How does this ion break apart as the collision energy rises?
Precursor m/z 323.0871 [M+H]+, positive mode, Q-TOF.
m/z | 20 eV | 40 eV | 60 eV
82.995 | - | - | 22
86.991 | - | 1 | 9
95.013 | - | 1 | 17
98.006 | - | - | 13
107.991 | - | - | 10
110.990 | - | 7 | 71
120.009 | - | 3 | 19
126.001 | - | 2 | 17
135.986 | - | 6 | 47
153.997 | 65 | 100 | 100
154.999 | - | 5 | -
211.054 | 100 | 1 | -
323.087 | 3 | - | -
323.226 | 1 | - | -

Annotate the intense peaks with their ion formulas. 135.986 C6H2NOS+, 126.001 C5H4NOS+, 110.990 C5H3OS+, 98.006 C4H4NS+, 82.995 C4H3S+. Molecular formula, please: C15H15FN2O3S. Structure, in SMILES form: CC(CNC(=O)c1cc(C(N)=O)cs1)Oc1ccc(F)cc1. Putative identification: N2-[2-(4-fluorophenoxy)propyl]thiophene-2,4-dicarboxamide.
